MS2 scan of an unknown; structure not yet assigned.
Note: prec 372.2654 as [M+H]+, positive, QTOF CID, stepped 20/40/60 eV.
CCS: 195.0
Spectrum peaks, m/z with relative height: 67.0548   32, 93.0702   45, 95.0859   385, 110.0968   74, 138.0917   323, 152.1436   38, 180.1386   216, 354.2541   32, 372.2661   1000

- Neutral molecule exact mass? 371.2573
- Elemental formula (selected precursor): C22H34N3O2+
- Annotated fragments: 180.1386 C11H18NO+; 138.0917 C8H12NO+; 95.0859 C7H11+
- m/z 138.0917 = C8H12NO+
- Neutral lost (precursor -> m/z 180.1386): C11H16N2O
- So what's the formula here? C22H33N3O2
- What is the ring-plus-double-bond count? 8
- What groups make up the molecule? amide; tertiary amine; benzene ring; piperidine; pyrrolidine
- Compound: N-[2-methyl-5-(2-methylpropanamido)phenyl]-8-(propan-2-yl)-8-azabicyclo[3.2.1]octane-3-carboxamide
- Deduced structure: Cc1ccc(NC(=O)C(C)C)cc1NC(=O)C1CC2CCC(C1)N2C(C)C
